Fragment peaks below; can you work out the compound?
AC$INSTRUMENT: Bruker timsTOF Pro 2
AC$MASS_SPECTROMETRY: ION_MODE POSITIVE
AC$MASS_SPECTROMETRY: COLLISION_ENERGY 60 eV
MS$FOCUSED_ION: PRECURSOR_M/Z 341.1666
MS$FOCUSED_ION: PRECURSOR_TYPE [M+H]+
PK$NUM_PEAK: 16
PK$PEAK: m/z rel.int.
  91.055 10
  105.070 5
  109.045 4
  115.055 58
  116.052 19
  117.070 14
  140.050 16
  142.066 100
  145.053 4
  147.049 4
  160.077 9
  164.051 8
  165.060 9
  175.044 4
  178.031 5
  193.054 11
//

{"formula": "C20H21FN2O2", "smiles": "c12cc(F)c(OC)cc1CCN(C(=O)N1CCc3ccccc3C1)C2"}
